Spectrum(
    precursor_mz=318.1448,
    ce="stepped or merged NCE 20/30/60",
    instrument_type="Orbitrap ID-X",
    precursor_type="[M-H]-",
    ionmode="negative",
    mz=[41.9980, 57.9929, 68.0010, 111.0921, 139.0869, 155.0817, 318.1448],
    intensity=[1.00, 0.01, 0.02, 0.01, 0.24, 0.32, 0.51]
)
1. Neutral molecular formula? C16H21N3O4
2. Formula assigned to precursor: C16H20N3O4-
3. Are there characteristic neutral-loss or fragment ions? 41.9980 = cyanate
4. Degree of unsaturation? 8
5. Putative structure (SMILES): CCC(CC)C(=O)Nc1nonc1-c1ccc(OC)c(OC)c1
